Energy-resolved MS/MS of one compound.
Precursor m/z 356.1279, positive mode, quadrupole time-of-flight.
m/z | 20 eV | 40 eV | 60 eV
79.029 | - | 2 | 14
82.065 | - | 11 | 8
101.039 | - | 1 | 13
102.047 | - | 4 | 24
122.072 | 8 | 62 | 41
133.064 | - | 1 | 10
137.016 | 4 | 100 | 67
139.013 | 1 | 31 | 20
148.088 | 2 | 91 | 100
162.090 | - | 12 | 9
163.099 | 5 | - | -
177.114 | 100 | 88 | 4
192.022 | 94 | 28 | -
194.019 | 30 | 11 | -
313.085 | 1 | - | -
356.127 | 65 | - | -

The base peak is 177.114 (C9H13N4+) when the collision energy is low and 148.088 (C8H10N3+) when it is high.
ADDUCT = [M+H]+
FRAGMENTS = 192.022 C10H7ClNO+; 177.114 C9H13N4+; 148.088 C8H10N3+; 122.072 C6H8N3+; 82.065 C5H8N+; 79.029 C4H3N2+
FORMULA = C18H18ClN5O
SMILES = c1ccnc(N2CCN(Cc3ncc(-c4ccc(Cl)cc4)o3)CC2)n1
